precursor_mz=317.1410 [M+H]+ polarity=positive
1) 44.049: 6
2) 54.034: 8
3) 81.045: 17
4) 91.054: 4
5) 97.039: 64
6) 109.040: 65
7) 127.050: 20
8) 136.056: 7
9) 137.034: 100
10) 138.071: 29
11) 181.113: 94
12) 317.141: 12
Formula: C16H17FN4O2
Fragments: 181.113 C10H14FN2+, 137.034 C6H5N2O2+, 109.040 C5H5N2O+
Groups: amide, aniline nitrogen, benzene ring, piperazine, aryl fluoride
Smiles: O=C(Cn1ncccc1=O)N1CCN(c2ccc(F)cc2)CC1
Instrument: Orbitrap ID-X, MSn scans merged into one pseudo-MS2
Collision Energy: merged NCE 20/30/40/60
